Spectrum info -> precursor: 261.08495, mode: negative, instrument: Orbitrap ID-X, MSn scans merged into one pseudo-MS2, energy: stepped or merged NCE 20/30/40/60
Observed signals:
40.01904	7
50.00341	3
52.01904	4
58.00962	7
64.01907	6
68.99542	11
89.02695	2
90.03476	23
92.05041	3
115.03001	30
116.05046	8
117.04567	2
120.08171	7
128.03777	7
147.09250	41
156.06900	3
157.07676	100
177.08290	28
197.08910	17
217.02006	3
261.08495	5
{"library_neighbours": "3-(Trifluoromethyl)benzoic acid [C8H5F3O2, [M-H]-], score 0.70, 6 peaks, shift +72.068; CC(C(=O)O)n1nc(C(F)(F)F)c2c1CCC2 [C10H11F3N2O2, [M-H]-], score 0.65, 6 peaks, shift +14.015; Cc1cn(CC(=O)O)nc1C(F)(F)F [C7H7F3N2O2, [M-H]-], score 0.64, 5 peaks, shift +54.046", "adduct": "[M-H]-", "neutral_mass": "262.0929", "candidate_formulas": "C9H18N4OS2 (+0.1 ppm), C9H10N8O2 (-1.7 ppm), C14H12F2N2O (+1.7 ppm), C11H13F3N2O2 (-2.6 ppm); 9 CHNOPSFCl formulas within 5 ppm", "formula": "C11H13F3N2O2", "fragments": "177.08290 C10H10FN2-; 157.07676 C10H9N2-; 147.09250 C9H11N2-; 115.03001 C7H3N2-; 90.03476 C6H4N-", "groups": "carboxylic acid; pyrazole; trifluoromethyl", "smiles": "CCC(C(=O)O)n1nc(C(F)(F)F)c2c1CCC2"}
